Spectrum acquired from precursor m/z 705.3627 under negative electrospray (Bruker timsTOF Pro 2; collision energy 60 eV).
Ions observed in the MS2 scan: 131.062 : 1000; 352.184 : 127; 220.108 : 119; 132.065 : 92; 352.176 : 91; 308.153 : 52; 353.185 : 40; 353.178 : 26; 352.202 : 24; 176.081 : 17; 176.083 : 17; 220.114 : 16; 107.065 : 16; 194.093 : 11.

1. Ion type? [2M-H]-
2. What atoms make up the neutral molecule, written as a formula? C19H23N5O2
3. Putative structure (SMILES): Cc1nc2ccccc2n1CCNC(=O)c1n[nH]c2c1CC(C)OC2C
